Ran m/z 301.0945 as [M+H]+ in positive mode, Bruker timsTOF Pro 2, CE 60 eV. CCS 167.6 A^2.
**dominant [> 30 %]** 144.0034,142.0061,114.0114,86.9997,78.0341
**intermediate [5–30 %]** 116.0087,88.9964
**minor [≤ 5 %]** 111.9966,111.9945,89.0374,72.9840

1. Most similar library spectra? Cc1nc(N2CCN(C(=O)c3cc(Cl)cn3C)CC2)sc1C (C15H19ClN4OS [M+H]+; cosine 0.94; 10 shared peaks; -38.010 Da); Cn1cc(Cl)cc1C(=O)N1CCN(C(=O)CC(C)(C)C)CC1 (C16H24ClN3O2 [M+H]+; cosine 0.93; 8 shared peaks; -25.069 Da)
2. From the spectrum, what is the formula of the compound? C13H17ClN2O4
3. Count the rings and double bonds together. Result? 6
4. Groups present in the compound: carboxylic acid, amide, aryl chloride
5. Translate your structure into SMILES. Cn1cc(Cl)cc1C(=O)NCC1(C(=O)O)CCOCC1
